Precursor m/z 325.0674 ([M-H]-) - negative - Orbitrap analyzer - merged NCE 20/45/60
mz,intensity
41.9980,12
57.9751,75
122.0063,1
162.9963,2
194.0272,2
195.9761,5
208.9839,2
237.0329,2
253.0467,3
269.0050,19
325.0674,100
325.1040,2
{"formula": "C14H18N2O3S2", "smiles": "CCCCSc1nc2sc(C(=O)OCC)c(C)c2c(=O)[nH]1"}
